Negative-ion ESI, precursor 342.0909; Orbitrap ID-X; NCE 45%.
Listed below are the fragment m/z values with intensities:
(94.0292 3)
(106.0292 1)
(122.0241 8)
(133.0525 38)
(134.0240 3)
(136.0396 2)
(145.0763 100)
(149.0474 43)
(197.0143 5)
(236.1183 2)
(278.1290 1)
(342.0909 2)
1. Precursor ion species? [M-H]-
2. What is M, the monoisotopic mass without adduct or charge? 343.0991
3. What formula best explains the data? C17H17N3O3S
4. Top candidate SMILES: CC(=O)Nc1ccc(S(=O)(=O)n2cnc3cc(C)c(C)cc32)cc1
